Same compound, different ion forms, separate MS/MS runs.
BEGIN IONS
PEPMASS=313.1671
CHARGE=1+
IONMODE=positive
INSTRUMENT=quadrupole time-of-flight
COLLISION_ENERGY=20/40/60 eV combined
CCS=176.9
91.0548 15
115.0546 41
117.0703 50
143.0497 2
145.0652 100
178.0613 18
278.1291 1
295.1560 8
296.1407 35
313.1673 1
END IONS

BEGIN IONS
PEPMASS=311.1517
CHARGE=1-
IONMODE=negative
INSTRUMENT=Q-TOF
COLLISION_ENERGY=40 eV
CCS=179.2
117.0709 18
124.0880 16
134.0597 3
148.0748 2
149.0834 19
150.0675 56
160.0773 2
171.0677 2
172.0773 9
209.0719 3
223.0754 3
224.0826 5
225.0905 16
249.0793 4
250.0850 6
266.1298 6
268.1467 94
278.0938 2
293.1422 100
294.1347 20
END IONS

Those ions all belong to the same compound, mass 312.1598 from 313.1671 as [M+H]+; 312.1590 from 311.1517 as [M-H]-.
Question: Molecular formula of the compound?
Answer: C17H20N4O2
Question: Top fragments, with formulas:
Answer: from the [M+H]+ precursor, 296.1407 C17H18N3O2+, 178.0613 C8H8N3O2+, 145.0652 C10H9O+, 117.0703 C9H9+, 115.0546 C9H7+
Question: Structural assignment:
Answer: CC(C)c1n[nH]c(C(N)=O)c1NC(=O)c1cccc2c1CCC2
